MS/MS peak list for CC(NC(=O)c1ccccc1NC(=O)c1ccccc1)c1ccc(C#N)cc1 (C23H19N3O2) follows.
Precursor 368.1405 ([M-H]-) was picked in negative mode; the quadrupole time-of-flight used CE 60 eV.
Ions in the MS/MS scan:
> 30 % | 221.0726 [C14H9N2O-]	194.0617 [C13H8NO-]	166.0668 [C12H8N-]	102.0357 [C7H4N-]
5–30 % | 145.0407 [C8H5N2O-]	92.0515 [C6H6N-]	77.0409 [C6H5-]
≤ 5 % | 156.0314 [C9H4N2O-]
